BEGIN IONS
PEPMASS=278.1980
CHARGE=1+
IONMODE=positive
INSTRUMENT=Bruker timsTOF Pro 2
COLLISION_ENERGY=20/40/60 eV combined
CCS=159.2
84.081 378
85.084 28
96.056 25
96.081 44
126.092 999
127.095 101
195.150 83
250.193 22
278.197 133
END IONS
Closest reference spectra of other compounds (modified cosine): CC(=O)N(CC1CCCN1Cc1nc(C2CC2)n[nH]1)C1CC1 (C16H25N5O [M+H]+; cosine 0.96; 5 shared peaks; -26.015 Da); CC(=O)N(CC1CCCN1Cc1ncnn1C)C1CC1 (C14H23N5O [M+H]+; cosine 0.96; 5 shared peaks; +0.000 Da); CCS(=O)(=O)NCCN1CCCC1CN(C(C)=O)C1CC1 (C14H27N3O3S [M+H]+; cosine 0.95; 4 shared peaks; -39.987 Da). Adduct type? [M+H]+. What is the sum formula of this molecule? C14H23N5O. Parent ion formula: C14H24N5O+. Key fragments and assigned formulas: 195.150 C11H19N2O+; 126.092 C7H12NO+; 84.081 C5H10N+. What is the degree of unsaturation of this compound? 6. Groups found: amide; tertiary amine; pyrrolidine. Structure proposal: CC(=O)N(CC1CCCN1Cc1cnnn1C)C1CC1.
